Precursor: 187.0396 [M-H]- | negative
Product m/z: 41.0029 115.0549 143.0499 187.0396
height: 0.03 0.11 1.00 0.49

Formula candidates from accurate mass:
C9H10F2S (-1.3 ppm), C6H9ClN4O (+2.1 ppm), C11H8O3 (-2.5 ppm), C5H9N4O2P (+3.0 ppm), C6H8F4O2 (+4.4 ppm)
Which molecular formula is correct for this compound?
C11H8O3
NEUTRAL_LOSSES:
CO2 (carbon dioxide) to 143.0499
Can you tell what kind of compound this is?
Naphthalenecarboxylic acids and derivatives
Translate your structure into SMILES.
O=C(O)c1ccc2ccccc2c1O
What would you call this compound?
1-Hydroxy-2-naphthoic acid
Instrument:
Orbitrap ID-X
Which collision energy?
NCE 20/30/60 merged
